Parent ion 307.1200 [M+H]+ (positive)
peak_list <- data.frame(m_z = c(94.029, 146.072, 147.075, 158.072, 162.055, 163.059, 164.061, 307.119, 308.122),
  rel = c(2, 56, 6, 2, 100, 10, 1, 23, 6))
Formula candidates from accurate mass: C11H20Cl2N6 (+0.2 ppm), C10H19F4N2O2P (+2.3 ppm), C17H14N4O2 (+3.4 ppm), C14H18ClF3N2 (+5.4 ppm), C12H12F2N8 (-8.4 ppm); 46 CHNOPSFCl formulas within 10 ppm. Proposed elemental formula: C17H14N4O2. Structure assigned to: 2-(1-{[2-(furan-2-yl)-5-methyl-1,3-oxazol-4-yl]methyl}-1H-imidazol-2-yl)pyridine. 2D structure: Cc1oc(-c2ccco2)nc1Cn1ccnc1-c1ccccn1. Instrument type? Bruker timsTOF Pro 2. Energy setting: 20 eV. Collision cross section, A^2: 169.8.
